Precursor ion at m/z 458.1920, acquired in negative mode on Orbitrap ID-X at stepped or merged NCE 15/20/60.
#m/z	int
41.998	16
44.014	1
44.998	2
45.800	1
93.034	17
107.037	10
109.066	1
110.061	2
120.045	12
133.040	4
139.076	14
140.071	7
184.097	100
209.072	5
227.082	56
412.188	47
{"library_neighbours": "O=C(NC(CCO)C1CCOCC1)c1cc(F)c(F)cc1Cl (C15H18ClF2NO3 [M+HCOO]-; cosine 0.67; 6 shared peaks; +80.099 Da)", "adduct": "[M+HCOO]-", "candidate_formulas": "C22H27N3O5 (-3.1 ppm), C16H25F2N9S (+3.9 ppm), C15H27N9O3S (-4.7 ppm); 50 CHNOPSFCl formulas within 5 ppm", "formula": "C22H27N3O5", "fragments": "412.188 C22H26N3O5-; 227.082 C13H11N2O2-; 184.097 C9H14NO3-; 139.076 C8H11O2-; 120.045 C7H6NO-; 107.037 C6H5NO-; 93.034 C6H5O-; 41.998 CNO-", "smiles": "NC(=O)c1ccccc1Oc1ccc(NC(=O)NC(CCO)C2CCOCC2)cc1"}
